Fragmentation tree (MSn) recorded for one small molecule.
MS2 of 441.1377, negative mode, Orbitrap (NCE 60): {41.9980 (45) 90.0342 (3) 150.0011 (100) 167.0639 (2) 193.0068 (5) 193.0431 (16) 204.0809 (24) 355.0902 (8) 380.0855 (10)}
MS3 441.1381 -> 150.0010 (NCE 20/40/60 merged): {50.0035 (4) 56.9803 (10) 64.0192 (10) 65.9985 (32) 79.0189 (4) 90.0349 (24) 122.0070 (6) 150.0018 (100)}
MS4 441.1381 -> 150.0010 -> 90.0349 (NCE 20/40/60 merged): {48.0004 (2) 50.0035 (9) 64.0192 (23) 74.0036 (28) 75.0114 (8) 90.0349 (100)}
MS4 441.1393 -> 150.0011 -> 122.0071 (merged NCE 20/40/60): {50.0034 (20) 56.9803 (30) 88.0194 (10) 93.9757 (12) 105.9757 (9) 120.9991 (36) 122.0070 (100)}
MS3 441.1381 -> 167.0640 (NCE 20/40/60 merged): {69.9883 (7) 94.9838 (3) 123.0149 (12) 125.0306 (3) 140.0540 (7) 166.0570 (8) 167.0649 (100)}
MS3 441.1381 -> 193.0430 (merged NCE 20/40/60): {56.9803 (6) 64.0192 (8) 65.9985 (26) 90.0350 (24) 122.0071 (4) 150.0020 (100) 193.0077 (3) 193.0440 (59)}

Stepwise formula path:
C25H21N4O2S- -(C18H17N3O)-> C7H4NOS- -(COS)-> C6H4N-
C25H21N4O2S- -(C18H17N3O)-> C7H4NOS- -(CO)-> C6H4NS-
C25H21N4O2S- -(C17H10N2O2)-> C8H11N2S-
C25H21N4O2S- -(C16H12N2O)-> C9H9N2OS-
Name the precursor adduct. [M-H]-
Based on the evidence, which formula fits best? C25H22N4O2S
Which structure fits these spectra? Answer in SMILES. CN1CCc2c(sc(NC(=O)c3cc(-c4ccccc4)nc4ccccc34)c2C(N)=O)C1
